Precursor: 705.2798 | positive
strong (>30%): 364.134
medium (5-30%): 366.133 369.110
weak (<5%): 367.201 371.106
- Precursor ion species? [2M+Na]+
- What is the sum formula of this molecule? C20H23NO2S
- Which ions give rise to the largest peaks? 364.134 C20H23NNaO2S+
- MS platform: Bruker timsTOF Pro 2
- Collision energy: 20 eV
- CCS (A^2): 257.0
